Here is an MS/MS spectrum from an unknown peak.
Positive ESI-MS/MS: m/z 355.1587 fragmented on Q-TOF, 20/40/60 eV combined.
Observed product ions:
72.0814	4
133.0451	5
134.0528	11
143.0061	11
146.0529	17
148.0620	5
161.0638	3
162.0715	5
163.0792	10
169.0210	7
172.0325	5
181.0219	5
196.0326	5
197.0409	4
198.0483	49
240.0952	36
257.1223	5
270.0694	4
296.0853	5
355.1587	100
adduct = [M+H]+
neutral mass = 354.1510
formula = C18H24ClFN2O2
groups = carboxylic acid, secondary amine, tertiary amine, benzene ring, pyrrolidine, aryl fluoride, aryl chloride
smiles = CC(C)N1CCC(NC(C(=O)O)C2CC2)C1c1ccc(Cl)c(F)c1
